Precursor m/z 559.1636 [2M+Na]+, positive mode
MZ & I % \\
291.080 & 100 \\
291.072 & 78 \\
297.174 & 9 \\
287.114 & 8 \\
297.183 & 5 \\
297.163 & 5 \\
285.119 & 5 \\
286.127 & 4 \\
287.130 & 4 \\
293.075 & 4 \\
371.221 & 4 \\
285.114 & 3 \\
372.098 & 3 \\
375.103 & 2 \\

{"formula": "C12H16N2O3S", "rdbe": "6", "instrument": "Bruker timsTOF Pro 2", "collision_energy": "20 eV", "ccs": "276.9"}
